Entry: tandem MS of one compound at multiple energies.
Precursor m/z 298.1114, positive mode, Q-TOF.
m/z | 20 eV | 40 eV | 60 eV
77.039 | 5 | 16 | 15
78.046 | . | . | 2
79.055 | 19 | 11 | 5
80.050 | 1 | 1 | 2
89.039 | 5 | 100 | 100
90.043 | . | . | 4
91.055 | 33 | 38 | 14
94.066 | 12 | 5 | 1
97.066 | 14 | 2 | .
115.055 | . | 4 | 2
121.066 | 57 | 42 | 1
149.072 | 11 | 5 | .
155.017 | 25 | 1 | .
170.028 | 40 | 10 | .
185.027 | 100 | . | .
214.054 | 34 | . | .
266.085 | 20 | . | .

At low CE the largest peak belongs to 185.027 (C8H9O3S+); by high CE, 89.039 (C7H5+) is largest.
- What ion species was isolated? [M+H]+
- Annotate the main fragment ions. 266.085 C13H16NO3S+; 214.054 C9H12NO3S+; 185.027 C8H9O3S+; 170.028 C7H8NO2S+; 155.017 C7H7O2S+; 121.066 C8H9O+; 97.066 C6H9O+; 94.066 C6H8N+
- What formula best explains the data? C14H19NO4S
- What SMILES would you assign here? O(C)Cc1cccc(S(=O)(=O)N2CC3C(CO)C3C2)c1
